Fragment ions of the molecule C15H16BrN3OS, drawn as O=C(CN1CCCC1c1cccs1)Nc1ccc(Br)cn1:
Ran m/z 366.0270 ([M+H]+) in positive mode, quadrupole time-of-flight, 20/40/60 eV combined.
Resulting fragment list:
137.0422 : 100 C8H9S+
97.0108 : 93 C5H5S+
212.9660 : 67 C7H6BrN2O+
166.0685 : 57 C9H12NS+
366.0282 : 36 C15H17BrN3OS+
103.0546 : 30
184.9706 : 26 C6H6BrN2+
